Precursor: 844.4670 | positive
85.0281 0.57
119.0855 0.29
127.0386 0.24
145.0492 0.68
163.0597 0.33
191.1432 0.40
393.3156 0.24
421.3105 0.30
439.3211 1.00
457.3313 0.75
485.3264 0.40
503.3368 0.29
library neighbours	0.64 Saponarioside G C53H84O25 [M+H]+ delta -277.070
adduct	[M+NH4]+
formula	C42H66O16
smiles	C1(C)(O)C(C)CCC2(C(=O)OC3OC(COC4OC(CO)C(O)C(O)C4O)C(O)C(O)C3O)CCC3(C)C(=CCC4C5(C)CCC(O)C(C)(C(=O)O)C5CCC43C)C21
instrument	Orbitrap ID-X, MSn scans merged into one pseudo-MS2
collision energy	stepped or merged NCE 15/20/40/60
